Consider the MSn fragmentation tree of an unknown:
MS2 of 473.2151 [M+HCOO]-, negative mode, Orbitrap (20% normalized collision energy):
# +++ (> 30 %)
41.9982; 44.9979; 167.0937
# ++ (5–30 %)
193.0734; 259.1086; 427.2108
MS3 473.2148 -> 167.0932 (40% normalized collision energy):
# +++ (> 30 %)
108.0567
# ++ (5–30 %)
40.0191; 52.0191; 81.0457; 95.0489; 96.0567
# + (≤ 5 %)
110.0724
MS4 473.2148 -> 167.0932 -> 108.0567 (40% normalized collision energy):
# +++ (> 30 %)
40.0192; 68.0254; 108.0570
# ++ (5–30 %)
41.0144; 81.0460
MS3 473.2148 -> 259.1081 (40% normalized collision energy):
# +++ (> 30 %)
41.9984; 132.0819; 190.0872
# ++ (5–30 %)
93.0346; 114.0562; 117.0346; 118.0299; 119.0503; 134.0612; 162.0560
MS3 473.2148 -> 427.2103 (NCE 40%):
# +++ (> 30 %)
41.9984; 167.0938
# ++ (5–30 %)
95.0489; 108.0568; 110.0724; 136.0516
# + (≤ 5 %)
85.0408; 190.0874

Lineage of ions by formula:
C22H29N6O6- -(C15H18N2O5)-> C7H11N4O- -(C2H5NO)-> C5H6N3-
C22H29N6O6- -(C8H14N4O3)-> C14H15N2O3-
C22H29N6O6- -(CH2O2)-> C21H27N6O4-
FORMULA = C21H28N6O4
SMILES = CNC(=O)Cn1nc(NC(=O)NC(C)c2ccc(OCC(=O)NC3CC3)cc2)cc1C
